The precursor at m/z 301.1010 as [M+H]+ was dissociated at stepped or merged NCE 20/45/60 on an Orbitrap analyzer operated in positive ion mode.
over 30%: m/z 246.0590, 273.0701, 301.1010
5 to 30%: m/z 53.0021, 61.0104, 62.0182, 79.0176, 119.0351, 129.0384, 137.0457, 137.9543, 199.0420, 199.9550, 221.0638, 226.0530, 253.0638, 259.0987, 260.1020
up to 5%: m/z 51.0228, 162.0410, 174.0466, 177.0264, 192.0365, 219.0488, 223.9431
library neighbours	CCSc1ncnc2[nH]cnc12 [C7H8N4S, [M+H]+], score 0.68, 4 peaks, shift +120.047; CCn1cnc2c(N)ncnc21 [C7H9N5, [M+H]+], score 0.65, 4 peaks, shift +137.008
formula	C14H10F2N6
fragments	273.0701 C12H7F2N6+, 253.0638 C12H6FN6+, 246.0590 C11H6F2N5+, 226.0530 C11H5FN5+, 129.0384 C6H5F2N+
groups	aniline nitrogen; nitrile; benzene ring; imidazole; pyrimidine; aryl fluoride
name	Cruzain-IN-1
smiles	CCn1cnc2c(Nc3cc(F)cc(F)c3)nc(C#N)nc21
